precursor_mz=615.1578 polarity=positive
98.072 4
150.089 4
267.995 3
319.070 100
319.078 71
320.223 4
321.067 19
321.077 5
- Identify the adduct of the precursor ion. [2M+Na]+
- Give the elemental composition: C13H14ClFN4O
- Elemental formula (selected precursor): C26H28Cl2F2N8NaO2+
- Predicted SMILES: O=C(Cc1c(F)cccc1Cl)N(C)Cc1ncnn1C
- What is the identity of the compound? 2-(2-chloro-6-fluorophenyl)-N-methyl-N-[(1-methyl-1H-1,2,4-triazol-5-yl)methyl]acetamide
- Instrument: Bruker timsTOF Pro 2
- CE: 20/40/60 eV combined
- CCS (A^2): 224.8
